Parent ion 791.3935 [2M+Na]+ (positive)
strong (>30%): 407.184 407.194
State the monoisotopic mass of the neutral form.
384.2025
Write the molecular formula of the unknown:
C20H27F3N2O2
What's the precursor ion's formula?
C40H54F6N4NaO4+
double_bond_equivalents:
7
MS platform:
Bruker timsTOF Pro 2
Collision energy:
20 eV
CCS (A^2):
276.4
